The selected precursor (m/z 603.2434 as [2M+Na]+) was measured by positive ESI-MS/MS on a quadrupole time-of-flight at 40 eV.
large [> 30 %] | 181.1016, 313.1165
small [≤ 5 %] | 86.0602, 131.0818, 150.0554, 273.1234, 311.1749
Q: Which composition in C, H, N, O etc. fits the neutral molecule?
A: C15H18N2O4
Q: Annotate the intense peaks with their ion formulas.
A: 313.1165 C15H18N2NaO4+; 273.1234 C15H17N2O3+
Q: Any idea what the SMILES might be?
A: O=C(NC1CC1C1CC1C(=O)O)c1coc(C2CCC2)n1
